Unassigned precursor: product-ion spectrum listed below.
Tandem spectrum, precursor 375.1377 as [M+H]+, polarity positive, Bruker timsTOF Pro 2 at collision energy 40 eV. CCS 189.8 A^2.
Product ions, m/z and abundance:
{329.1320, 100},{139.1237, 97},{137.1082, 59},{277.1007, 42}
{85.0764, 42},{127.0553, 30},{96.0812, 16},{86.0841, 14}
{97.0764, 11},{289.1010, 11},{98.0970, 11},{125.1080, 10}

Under [M+H]+, neutral M equals 375.1377 - 1.0073 = 374.1304 Da.
Elemental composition C19H22N2O4S (+1.1 ppm, RDBE 10), picked from 115 formulas within 10 ppm.
Product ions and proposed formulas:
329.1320 C18H21N2O2S+, loss of formic acid (or H2O + CO) (CH2O2)
277.1007 C14H17N2O2S+, loss of C5H6O2
139.1237 C8H15N2+, loss of C11H8O4S
137.1082 C8H13N2+, loss of C11H10O4S
127.0553 C10H7+, loss of C9H16N2O4S
96.0812 C6H10N+, loss of C13H13NO4S
85.0764 C4H9N2+, loss of C15H14O4S
Formula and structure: C19H22N2O4S; O=C(O)C(C1CC1)N1CCN(S(=O)(=O)c2ccc3ccccc3c2)CC1
